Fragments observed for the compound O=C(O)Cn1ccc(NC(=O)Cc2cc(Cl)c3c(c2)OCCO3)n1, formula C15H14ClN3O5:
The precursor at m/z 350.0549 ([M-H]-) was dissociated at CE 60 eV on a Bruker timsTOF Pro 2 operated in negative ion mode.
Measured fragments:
S (>30%): [112.0398 / 121.0305 [C7H5O2-] / 154.9909 [C7H4ClO2-] / 157.0068 [C7H6ClO2-]]
M (5-30%): [81.0456 [C4H5N2-] / 92.0259 [C4H2N3-] / 93.0343 / 105.0339 [C7H5O-] / 116.9966 [C7HO2-] / 119.0477 / 144.9948 / 153.0205 / 178.9883 / 178.9946 / 180.9702 [C8H2ClO3-] / 181.0156 / 183.0206 / 190.0133]
W (<5%): [184.0230]
CCS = 171.1
